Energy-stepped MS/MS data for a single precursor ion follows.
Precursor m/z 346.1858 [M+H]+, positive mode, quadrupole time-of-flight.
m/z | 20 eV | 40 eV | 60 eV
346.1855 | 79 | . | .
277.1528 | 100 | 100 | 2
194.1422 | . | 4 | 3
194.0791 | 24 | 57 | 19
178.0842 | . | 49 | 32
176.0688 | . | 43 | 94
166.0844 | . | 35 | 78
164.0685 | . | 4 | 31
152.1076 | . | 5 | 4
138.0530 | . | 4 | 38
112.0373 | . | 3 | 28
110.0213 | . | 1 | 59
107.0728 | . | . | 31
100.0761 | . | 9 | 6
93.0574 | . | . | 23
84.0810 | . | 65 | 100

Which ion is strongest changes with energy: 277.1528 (C13H20F3N2O+) at the low end, 84.0810 (C5H10N+) at the high end.
Neutral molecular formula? C15H22F3N5O
Molecular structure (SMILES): O=C(C1CCN(CC(F)(F)F)CC1)N1CCCC1Cn1ccnn1
Chemical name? 4-[(2S)-2-[(1H-1,2,3-triazol-1-yl)methyl]pyrrolidine-1-carbonyl]-1-(2,2,2-trifluoroethyl)piperidine
